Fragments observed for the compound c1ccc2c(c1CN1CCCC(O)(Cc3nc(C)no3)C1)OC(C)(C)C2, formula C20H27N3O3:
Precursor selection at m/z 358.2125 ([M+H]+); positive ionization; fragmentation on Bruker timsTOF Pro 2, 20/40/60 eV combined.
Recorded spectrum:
91.0544;0.18 = C7H7+
105.0701;0.05 = C8H9+
119.0494;0.37 = C8H7O+
133.0651;0.02 = C9H9O+
133.1016;0.02 = C10H13+
161.0967;1.00 = C11H13O+
358.2135;0.41 = C20H28N3O3+
CCS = 183.4
